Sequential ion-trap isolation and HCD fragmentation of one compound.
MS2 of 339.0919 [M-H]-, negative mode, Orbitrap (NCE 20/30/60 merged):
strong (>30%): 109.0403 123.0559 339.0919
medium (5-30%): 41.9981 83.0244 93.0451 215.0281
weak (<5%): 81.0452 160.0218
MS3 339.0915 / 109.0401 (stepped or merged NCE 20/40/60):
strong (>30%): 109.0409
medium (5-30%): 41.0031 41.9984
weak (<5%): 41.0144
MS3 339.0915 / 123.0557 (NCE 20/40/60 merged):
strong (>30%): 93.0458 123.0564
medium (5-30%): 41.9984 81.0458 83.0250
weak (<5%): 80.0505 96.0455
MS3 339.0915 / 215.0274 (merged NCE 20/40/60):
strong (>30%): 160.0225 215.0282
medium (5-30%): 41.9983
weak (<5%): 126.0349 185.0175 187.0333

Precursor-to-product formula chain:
C17H15N4O2S-, minus C12H10N2OS gives C5H5N2O-
C17H15N4O2S-, minus C11H8N2OS gives C6H7N2O-
C17H15N4O2S-, minus C6H8N2O gives C11H7N2OS-
{"formula": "C17H16N4O2S", "smiles": "Cc1cc(=O)n(CC(=O)NCc2cccnc2-c2cccs2)cn1"}
